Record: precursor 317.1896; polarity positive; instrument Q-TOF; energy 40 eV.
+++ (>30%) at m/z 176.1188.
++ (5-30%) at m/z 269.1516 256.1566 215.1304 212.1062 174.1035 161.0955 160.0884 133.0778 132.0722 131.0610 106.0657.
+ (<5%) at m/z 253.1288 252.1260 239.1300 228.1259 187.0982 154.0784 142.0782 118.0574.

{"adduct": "[M+H]+", "neutral_mass": "316.1812", "formula": "C16H21FN6", "fragments": "269.1516 C14H17N6+; 176.1188 C10H14N3+; 133.0778 C8H9N2+", "name": "6-[1-(5-fluoro-2,6-dimethylpyrimidin-4-yl)pyrrolidin-2-yl]-N,N-dimethylpyridazin-3-amine", "smiles": "Cc1nc(C)c(F)c(N2CCCC2c2ccc(N(C)C)nn2)n1"}
